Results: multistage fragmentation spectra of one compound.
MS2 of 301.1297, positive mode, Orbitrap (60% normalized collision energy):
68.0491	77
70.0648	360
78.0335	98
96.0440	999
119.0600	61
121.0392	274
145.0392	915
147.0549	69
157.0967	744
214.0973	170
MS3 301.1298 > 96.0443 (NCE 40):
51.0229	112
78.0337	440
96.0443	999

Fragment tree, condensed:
C15H17N4O3+ -(C10H11N3O2)-> C5H6NO+
{"adduct": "[M+H]+", "formula": "C15H16N4O3", "smiles": "O=C1OCCN1C1CCN(c2cc(=O)n3ccccc3n2)C1"}
